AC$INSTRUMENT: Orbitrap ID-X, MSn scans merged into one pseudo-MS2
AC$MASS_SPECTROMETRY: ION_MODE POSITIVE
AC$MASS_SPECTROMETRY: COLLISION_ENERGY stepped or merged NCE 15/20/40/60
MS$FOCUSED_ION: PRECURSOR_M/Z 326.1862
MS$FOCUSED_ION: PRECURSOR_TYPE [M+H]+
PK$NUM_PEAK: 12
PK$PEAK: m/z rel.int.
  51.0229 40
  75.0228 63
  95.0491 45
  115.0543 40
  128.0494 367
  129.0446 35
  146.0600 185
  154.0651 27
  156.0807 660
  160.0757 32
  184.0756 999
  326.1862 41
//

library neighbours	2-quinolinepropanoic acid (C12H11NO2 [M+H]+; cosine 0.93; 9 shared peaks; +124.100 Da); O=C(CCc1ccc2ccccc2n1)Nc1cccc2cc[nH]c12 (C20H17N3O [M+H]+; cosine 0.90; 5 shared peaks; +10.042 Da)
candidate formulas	C19H23N3O2 (-0.3 ppm), C13H29Cl2N5 (-3.3 ppm), C14H23F4N3O (+3.7 ppm), C12H20FN9O (+4.4 ppm); 13 CHNOPSFCl formulas within 5 ppm
formula	C19H23N3O2
fragments	184.0756 C12H10NO+, 156.0807 C11H10N+, 146.0600 C9H8NO+, 128.0494 C9H6N+, 95.0491 C6H7O+
smiles	CNC(=O)C1CCN(C(=O)CCc2ccc3ccccc3n2)CC1
name	N-methyl-1-[3-(quinolin-2-yl)propanoyl]piperidine-4-carboxamide
